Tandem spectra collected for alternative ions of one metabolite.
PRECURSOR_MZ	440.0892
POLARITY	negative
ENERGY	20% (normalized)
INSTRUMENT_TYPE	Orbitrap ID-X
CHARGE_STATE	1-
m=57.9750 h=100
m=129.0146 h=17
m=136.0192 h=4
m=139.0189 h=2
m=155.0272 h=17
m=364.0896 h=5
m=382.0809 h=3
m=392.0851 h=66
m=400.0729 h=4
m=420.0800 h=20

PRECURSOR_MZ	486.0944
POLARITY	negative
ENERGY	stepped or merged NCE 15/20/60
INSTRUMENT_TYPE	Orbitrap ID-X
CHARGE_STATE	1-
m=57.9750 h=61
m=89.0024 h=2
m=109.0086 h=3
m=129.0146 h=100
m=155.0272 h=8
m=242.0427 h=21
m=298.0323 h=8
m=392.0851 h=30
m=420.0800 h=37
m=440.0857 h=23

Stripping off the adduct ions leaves 441.0965 from 440.0892 as [M-H]-; 441.0962 from 486.0944 as [M+HCOO]-.
1. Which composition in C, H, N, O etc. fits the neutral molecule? C22H17F2N3O3S
2. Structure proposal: Cc1nc2scc(-c3cccc(NC(=O)COc4ccc(F)cc4F)c3)n2c(=O)c1C
